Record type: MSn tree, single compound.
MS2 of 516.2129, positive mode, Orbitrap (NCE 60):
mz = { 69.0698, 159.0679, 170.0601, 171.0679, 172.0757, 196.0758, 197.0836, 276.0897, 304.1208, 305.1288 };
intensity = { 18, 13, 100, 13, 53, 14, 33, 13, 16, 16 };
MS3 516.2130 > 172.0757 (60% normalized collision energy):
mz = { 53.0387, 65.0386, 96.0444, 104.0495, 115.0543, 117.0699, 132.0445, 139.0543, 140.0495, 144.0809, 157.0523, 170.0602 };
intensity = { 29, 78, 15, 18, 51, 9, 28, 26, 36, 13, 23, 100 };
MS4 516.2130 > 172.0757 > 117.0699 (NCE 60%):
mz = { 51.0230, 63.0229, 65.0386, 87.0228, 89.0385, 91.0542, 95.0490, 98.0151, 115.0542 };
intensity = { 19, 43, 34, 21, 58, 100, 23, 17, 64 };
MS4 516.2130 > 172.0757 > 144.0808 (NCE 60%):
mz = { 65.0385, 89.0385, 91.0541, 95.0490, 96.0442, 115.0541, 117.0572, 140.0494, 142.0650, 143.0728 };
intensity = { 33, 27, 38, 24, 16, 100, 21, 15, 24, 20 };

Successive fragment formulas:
C29H30N3O6+ -(C18H20N2O5)-> C11H10NO+ -(C2HNO)-> C9H9+
C29H30N3O6+ -(C18H20N2O5)-> C11H10NO+ -(CO)-> C10H10N+
How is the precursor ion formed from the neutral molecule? [M]+
Which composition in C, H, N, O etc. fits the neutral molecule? C29H30N3O6+
Putative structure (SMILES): CCN1C(=CC=Cc2oc3ccccc3[n+]2CCCCCC(=O)ON2C(=O)CCC2=O)Oc2ccccc21
Chemical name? CY2-SE
